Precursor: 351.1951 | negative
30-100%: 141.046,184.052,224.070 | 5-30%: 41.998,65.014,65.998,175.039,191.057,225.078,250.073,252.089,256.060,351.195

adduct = [M-H]-
neutral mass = 352.2012
candidate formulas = C16H25FN6O2 (+0.2 ppm), C17H29N4O2P (-1.2 ppm), C19H24N6O (+3.5 ppm), C21H30F2S (-3.6 ppm); 20 CHNOPSFCl formulas within 5 ppm
formula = C19H24N6O
rdbe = 11
smiles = CCN1CCN(Cc2nc3c(cnn3-c3ccccc3)c(=O)[nH]2)CC1C
instrument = Orbitrap ID-X
collision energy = NCE 60%
